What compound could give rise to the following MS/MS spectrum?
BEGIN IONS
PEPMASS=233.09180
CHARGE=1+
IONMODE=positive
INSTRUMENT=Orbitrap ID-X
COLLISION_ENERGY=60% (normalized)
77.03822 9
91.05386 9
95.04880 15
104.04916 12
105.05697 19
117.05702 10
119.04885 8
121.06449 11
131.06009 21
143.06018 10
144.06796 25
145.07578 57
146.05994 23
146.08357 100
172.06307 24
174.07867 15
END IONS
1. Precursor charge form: [M+H]+
2. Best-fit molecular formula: C12H12N2O3
3. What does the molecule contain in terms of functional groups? carboxylic acid, methoxy, benzene ring, pyrazole
4. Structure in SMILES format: COc1ccc(-n2nc(C(=O)O)cc2C)cc1
5. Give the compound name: 1-(4-methoxyphenyl)-5-methyl-1H-pyrazole-3-carboxylic acid
